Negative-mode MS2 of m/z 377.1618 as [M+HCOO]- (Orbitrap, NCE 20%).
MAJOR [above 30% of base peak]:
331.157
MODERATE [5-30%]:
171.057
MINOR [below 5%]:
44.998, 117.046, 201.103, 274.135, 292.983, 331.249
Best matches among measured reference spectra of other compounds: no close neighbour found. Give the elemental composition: C20H20N4O. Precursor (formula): C21H21N4O3-. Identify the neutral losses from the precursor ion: CH2O2 (formic acid from the adduct) to 331.157. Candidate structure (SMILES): CC(c1cccc(C#N)c1)N(C)C(=O)CCc1[nH]nc2ccccc12.
